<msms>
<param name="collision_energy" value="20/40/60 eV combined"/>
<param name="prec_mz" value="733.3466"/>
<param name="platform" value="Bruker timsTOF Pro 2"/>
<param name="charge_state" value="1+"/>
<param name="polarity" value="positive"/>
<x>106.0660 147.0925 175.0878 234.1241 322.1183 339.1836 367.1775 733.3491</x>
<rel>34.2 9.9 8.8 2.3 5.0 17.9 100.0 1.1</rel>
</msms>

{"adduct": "[2M+H]+", "formula": "C20H22N4O3", "precursor_ion": "C40H45N8O6+", "fragments": "367.1775 C20H23N4O3+, 322.1183 C18H16N3O3+, 175.0878 C10H11N2O+, 147.0925 C9H11N2+, 106.0660 C7H8N+", "rdbe": "12", "groups": "amide; lactam; tertiary amine; benzene ring", "smiles": "CN(C)C(=O)c1cccc(NC(=O)CN2CC(=O)Nc3ccccc3C2)c1"}
